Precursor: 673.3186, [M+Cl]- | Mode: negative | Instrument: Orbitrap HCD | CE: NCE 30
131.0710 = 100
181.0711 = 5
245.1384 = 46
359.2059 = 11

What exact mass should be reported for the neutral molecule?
638.3514
What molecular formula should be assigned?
C30H54O14
What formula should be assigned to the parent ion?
C30H54ClO14-
Predicted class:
Peptidomimetics / Depsipeptides
Deduced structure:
CCC(C)C(O)C(=O)OC(C(=O)OC(C(=O)OC(C(=O)OCC(O)C(O)C(O)C(O)CO)C(C)CC)C(C)CC)C(C)CC
